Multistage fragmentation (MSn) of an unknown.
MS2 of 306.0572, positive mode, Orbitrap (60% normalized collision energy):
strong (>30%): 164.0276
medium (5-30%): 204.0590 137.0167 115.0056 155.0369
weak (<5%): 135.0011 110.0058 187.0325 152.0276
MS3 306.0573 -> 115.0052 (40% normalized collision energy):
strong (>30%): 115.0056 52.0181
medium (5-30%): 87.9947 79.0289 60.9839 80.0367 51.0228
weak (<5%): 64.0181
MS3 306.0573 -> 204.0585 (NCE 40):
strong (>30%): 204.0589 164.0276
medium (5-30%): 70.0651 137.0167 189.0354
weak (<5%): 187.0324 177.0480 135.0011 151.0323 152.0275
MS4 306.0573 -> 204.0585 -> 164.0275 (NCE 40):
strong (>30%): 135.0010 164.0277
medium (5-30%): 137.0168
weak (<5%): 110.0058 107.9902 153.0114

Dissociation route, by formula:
C13H13ClN5S+ -(C9H9N3S)-> C4H4ClN2+
C13H13ClN5S+ -(C3H3ClN2)-> C10H10N3S+ -(C3H4)-> C7H6N3S+
- How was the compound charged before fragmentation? [M+H]+
- Assigned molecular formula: C13H12ClN5S
- Please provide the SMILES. Clc1cnn(CC2CN(c3ncnc4ccsc34)C2)c1
